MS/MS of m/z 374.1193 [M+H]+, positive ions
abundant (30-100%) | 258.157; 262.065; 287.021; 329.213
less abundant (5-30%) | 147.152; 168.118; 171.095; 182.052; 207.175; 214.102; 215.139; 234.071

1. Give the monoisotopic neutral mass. 373.1115
2. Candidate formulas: C17H24ClNO4S (+1.5 ppm), C8H20F4N5O5P (-4.8 ppm), C8H20F5N7S2 (-5.8 ppm), C13H17ClF5N5 (+7.4 ppm), C13H20FN7OS2 (-9.3 ppm); 109 CHNOPSFCl formulas within 10 ppm
3. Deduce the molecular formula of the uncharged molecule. C17H24ClNO4S
4. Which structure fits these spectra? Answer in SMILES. CN(CC1CCOC1)S(=O)(=O)c1cc(Cl)ccc1OCCC1CC1
5. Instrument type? Bruker timsTOF Pro 2
6. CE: 20/40/60 eV combined
7. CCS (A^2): 193.2
